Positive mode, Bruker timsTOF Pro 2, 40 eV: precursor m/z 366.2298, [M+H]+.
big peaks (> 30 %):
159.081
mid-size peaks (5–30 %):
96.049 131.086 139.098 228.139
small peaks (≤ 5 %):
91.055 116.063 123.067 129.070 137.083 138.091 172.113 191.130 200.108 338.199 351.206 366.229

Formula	C21H27N5O
Smiles	C1CCc2cc(C(=O)N3CCC(N(C)Cc4nccc(N)n4)C3)ccc2C1
